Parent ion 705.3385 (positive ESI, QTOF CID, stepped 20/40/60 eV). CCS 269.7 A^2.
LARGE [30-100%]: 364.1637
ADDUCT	[2M+Na]+
NEUTRAL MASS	341.1739
FORMULA	C19H23N3O3
FRAGMENTS	364.1637 C19H23N3NaO3+
